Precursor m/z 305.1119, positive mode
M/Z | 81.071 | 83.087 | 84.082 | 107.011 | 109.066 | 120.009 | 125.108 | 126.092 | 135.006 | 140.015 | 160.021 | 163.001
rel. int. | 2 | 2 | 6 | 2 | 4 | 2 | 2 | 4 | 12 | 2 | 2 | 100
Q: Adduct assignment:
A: [M+H]+
Q: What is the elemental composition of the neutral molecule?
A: C13H15F3N2O3
Q: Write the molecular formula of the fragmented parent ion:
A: C13H16F3N2O3+
Q: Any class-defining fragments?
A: 84.082 = tetrahydropyridinium (piperidine type)
Q: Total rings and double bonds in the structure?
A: 6
Q: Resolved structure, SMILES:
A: CC1(C)NC(=O)CCC1NC(=O)c1ccoc1C(F)(F)F
Q: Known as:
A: N-(2,2-dimethyl-6-oxopiperidin-3-yl)-2-(trifluoromethyl)furan-3-carboxamide
Q: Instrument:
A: Bruker timsTOF Pro 2
Q: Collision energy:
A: 40 eV
Q: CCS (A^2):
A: 163.1
